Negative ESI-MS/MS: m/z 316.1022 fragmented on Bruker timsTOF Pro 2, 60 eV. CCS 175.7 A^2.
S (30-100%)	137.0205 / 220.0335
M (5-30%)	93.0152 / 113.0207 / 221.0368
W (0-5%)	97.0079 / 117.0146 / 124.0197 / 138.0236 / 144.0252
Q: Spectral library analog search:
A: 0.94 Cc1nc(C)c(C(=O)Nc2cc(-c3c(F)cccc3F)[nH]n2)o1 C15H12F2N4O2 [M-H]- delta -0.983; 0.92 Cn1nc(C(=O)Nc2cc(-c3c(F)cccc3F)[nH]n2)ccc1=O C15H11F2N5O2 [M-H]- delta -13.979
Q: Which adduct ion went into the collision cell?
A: [M-H]-
Q: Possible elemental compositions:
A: C12H14F3N5O2 (-1.5 ppm), C15H13F2N5O (+2.1 ppm), C8H21FN5O3PS (+2.5 ppm), C8H24N5O2PS2 (-4.5 ppm), C15H16FN5S (-4.9 ppm); 48 CHNOPSFCl formulas within 10 ppm
Q: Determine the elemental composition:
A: C15H13F2N5O
Q: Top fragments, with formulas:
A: 220.0335 C10H4F2N3O-; 113.0207 C6H3F2-
Q: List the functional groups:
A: amide; benzene ring; pyrazole; aryl fluoride
Q: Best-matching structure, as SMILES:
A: c1cc(F)c(-c2cc(NC(=O)c3cc(C)nn3C)n[nH]2)c(F)c1
